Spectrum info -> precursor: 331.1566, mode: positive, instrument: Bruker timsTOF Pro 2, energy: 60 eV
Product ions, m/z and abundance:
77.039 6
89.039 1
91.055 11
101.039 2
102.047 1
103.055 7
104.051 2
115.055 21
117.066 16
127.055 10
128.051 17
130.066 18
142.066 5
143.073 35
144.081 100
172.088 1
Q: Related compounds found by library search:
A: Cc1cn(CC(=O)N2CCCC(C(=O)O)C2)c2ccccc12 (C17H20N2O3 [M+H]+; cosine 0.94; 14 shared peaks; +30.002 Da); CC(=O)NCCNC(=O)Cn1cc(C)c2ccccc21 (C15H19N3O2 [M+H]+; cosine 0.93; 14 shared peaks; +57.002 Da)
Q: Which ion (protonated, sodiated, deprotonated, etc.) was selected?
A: [M+H]+
Q: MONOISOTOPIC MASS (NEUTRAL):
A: 330.1481
Q: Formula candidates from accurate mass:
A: C11H27ClN4O3S (+0.3 ppm), C10H19FN10S (-1.7 ppm), C16H26O5S (-2.3 ppm), C20H18N4O (+3.8 ppm); 49 CHNOPSFCl formulas within 10 ppm
Q: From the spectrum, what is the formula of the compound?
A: C20H18N4O
Q: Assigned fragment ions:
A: 144.081 C10H10N+; 143.073 C10H9N+; 130.066 C9H8N+; 128.051 C9H6N+; 115.055 C9H7+
Q: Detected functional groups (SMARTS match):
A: amide; benzene ring; indole; pyrazole
Q: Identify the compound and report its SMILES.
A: Cc1cc2ccccc2n1CC(=O)Nc1ccc(-c2cc[nH]n2)cc1
Q: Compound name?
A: 2-(2-methyl-1H-indol-1-yl)-N-[4-(1H-pyrazol-3-yl)phenyl]acetamide
